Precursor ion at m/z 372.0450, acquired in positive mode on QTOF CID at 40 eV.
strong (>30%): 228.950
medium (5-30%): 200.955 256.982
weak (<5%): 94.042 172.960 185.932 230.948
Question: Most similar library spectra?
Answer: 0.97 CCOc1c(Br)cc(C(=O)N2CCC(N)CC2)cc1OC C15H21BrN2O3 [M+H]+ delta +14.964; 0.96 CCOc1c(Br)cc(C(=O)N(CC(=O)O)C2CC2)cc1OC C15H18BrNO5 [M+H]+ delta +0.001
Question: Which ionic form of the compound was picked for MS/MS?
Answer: [M+H]+
Question: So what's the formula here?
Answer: C15H18BrNO5
Question: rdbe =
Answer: 7
Question: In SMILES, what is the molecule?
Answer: CCOc1c(Br)cc(C(=O)N2CCC(C(=O)O)C2)cc1OC
